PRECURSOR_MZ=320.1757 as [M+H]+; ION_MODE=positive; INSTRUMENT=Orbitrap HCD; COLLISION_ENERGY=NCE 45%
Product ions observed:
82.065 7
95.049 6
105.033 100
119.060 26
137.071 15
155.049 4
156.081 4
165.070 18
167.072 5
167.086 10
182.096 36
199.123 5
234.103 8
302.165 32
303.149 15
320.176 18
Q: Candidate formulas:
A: C20H21N3O (-0.1 ppm), C12H22F5N3O (+0.4 ppm), C10H19F2N9O (+1.1 ppm), C12H25N5O3S (+1.9 ppm), C13H18FN9 (+4.7 ppm); 11 CHNOPSFCl formulas within 5 ppm
Q: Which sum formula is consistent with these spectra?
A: C20H21N3O
Q: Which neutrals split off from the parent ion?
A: H2O (water) to 302.165
Q: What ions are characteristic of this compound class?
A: 105.033 = benzoyl
Q: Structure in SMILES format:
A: O=C(NNC1=NC2(CCCC2)Cc2ccccc21)c1ccccc1
